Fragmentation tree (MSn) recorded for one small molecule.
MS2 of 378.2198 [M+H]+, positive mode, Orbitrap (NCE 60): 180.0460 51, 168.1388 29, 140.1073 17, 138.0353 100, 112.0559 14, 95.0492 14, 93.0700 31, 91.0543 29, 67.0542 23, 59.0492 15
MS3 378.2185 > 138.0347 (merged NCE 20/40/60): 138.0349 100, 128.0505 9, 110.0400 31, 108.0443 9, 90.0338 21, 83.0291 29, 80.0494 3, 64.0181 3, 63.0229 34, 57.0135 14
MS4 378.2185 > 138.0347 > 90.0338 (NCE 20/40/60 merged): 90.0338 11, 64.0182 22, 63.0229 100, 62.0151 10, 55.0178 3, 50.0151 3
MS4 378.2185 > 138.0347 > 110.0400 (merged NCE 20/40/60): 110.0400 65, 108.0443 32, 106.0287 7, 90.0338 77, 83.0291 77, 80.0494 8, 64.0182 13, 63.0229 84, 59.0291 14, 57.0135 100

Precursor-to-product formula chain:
C20H29FN3O3+ -(C13H24N2O2)-> C7H5FNO+ -(CHFO)-> C6H4N+
C20H29FN3O3+ -(C13H24N2O2)-> C7H5FNO+ -(CO)-> C6H5FN+
{"formula": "C20H28FN3O3", "smiles": "COCCN1C2CCC1CC(N(C)C(=O)c1ccc(NC(C)=O)c(F)c1)C2"}
